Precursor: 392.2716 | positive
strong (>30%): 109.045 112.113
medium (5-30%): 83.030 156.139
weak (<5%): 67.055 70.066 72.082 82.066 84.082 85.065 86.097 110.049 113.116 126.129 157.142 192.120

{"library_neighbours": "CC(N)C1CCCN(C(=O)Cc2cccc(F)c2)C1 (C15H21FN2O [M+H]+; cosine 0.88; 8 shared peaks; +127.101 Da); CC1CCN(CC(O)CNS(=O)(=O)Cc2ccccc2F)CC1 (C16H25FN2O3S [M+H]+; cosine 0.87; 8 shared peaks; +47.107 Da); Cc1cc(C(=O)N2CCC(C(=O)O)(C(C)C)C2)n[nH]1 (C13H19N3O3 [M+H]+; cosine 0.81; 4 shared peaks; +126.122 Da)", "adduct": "[M+H]+", "formula": "C22H34FN3O2", "smiles": "CC(C)C(NC1CCOCC1)C(=O)NC1CCN(Cc2ccc(F)cc2)CC1", "instrument": "Bruker timsTOF Pro 2", "collision_energy": "60 eV", "ccs": "198.7"}
